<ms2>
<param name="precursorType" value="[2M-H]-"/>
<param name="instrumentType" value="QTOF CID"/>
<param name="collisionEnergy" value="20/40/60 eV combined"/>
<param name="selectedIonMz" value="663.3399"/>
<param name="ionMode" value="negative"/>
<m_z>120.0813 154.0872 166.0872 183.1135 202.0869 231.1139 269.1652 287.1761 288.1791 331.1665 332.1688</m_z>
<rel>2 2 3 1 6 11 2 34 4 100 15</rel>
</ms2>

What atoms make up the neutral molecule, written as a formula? C18H24N2O4
Determine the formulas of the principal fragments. 331.1665 C18H23N2O4-, 287.1761 C17H23N2O2-, 231.1139 C13H15N2O2-, 202.0869 C12H12NO2-, 166.0872 C9H12NO2-
Identify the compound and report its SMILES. Cc1cc(C)c(C(=O)O)cc1NC(=O)C1CC(=O)N(CC(C)C)C1
